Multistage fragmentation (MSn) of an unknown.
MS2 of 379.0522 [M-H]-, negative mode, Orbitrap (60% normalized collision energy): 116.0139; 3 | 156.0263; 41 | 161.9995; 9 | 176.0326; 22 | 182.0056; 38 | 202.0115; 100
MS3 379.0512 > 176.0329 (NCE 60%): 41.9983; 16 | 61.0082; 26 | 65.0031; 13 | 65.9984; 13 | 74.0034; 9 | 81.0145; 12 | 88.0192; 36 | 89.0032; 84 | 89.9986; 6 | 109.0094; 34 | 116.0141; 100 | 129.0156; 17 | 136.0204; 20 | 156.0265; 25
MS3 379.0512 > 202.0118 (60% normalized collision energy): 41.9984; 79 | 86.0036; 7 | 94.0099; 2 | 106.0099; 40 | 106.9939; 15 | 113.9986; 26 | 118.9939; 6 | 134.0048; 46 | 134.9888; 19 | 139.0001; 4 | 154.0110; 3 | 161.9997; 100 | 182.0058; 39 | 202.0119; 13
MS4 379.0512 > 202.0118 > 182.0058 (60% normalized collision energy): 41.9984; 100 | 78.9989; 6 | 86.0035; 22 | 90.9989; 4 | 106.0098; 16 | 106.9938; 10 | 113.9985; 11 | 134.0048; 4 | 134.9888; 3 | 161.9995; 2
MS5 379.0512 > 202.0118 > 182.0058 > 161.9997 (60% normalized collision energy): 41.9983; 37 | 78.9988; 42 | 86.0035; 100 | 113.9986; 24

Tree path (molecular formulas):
C15H9F6N2O3- -(C8H4F3NO2)-> C7H5F3NO-
C15H9F6N2O3- -(C7H6F3NO)-> C8H3F3NO2- -(FH)-> C8H2F2NO2- -(FH)-> C8HFNO2-
Give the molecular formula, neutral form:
C15H10F6N2O3
Report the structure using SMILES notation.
O=C(Nc1cc(C(F)(F)F)ccc1O)Nc1cc(C(F)(F)F)ccc1O
